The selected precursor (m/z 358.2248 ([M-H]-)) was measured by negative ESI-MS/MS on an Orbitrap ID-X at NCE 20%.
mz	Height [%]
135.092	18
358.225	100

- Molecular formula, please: C19H29N5O2
- What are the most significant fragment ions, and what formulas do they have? 135.092 C8H11N2-
- Contained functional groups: amide, urea, piperidine, pyrrolidine, pyrazole
- Give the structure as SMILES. O=C(Cc1n[nH]c2c1CCCC2)NC1CCCN(C(=O)N2CCCC2)C1
